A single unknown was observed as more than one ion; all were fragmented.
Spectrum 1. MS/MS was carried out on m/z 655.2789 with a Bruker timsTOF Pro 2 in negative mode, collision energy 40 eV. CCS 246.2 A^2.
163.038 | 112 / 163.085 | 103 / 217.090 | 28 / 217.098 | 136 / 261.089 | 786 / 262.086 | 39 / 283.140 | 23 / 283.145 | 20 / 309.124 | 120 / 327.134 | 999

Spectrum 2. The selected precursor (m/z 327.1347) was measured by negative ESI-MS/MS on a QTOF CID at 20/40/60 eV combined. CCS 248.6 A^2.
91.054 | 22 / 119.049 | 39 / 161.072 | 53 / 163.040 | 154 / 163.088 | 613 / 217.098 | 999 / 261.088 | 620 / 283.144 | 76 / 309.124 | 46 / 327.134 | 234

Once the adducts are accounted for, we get 328.1431 from 655.2789 as [2M-H]-, 328.1420 from 327.1347 as [M-H]-.
FORMULA	C18H20N2O4
FRAGMENTS	from the [2M-H]- precursor, 327.134 C18H19N2O4-; 309.124 C18H17N2O3-; 261.089 C13H13N2O4-; 217.098 C12H13N2O2-
SMILES	C12C=CC(C1)C(C(=O)Nc1cccc(C(=O)N(C)C)c1)C2C(=O)O
NAME	3-{[3-(dimethylcarbamoyl)phenyl]carbamoyl}bicyclo[2.2.1]hept-5-ene-2-carboxylic acid
